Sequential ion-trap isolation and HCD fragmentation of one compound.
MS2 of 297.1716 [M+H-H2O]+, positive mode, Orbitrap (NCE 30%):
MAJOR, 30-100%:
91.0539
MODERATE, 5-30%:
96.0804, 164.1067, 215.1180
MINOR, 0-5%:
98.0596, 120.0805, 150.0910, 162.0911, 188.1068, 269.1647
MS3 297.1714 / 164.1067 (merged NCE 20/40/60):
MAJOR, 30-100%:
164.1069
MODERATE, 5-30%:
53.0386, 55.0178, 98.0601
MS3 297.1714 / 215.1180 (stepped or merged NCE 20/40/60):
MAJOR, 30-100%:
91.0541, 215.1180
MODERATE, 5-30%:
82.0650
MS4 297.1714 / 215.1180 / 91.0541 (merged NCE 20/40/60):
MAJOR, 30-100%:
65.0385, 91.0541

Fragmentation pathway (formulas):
C17H21N4O+, minus C7H7N3 gives C10H14NO+
formula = C17H22N4O2
smiles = CC(C)(O)c1cn(CC2CC(=O)N(Cc3ccccc3)C2)nn1
name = 1-benzyl-4-{[4-(2-hydroxypropan-2-yl)-1H-1,2,3-triazol-1-yl]methyl}pyrrolidin-2-one
